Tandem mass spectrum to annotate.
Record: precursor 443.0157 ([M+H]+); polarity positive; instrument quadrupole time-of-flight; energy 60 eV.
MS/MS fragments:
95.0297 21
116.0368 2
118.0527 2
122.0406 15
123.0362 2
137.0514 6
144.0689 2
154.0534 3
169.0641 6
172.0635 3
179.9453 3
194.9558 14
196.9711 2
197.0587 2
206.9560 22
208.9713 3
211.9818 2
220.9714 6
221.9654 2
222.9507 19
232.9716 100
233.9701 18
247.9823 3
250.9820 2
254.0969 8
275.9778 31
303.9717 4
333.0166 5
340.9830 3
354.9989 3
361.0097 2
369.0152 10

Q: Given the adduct [M+H]+, what is the neutral mass? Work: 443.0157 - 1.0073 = 442.0084 Da.
Elemental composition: C19H12BrFN4O3, +1.7 ppm, RDBE 15.
Key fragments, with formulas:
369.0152 C17H11BrFN4+, loss of C2H2O3
354.9989 C16H9BrFN4+, loss of C3H4O3
95.0297 C6H4F+, loss of C13H9BrN4O3
Structural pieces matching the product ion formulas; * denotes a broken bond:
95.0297 *c1ccc(F)cc1
Compound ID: 3-[10-bromo-3-(4-fluorophenyl)-2-oxo-2H-[1,2,4]triazino[2,3-c]quinazolin-6-yl]propanoic acid; molecular formula C19H12BrFN4O3; SMILES O=C(O)CCc1nc2ccc(Br)cc2c2nc(=O)c(-c3ccc(F)cc3)nn12
